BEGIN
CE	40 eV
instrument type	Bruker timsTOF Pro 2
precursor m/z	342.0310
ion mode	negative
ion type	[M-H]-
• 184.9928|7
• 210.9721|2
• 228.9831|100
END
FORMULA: C15H15Cl2NO4
PRECURSOR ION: C15H14Cl2NO4-
GROUPS: carboxylic acid; amide; benzene ring; morpholine; aryl chloride
NAME: 4-[2-(2,3-dichlorophenyl)cyclopropanecarbonyl]morpholine-3-carboxylic acid
SMILES: O=C(O)C1COCCN1C(=O)C1CC1c1cccc(Cl)c1Cl
